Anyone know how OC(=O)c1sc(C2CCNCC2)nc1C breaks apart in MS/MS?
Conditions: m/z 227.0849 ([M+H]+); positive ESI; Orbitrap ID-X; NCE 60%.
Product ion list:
strong (>30%): 82.0652 94.0652 95.0730 144.0116
medium (5-30%): 137.0296 138.0374 166.0688 181.0196 182.0274 194.0274 195.0352 210.0587
